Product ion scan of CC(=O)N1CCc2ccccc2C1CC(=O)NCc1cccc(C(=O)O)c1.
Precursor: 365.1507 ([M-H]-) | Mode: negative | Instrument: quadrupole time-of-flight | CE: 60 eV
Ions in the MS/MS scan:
[77.0385,10] [C6H5-] [82.0282,6] [91.0544,11] [C7H7-] [104.0504,47] [C7H6N-] [106.0640,11]
[117.0725,7] [C9H9-] [130.0671,8] [C9H8N-] [131.0347,4] [132.0455,26] [C8H6NO-] [143.0493,66] [C10H7O-]
[144.0423,5] [148.0770,100] [C9H10NO-]
CCS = 186.7
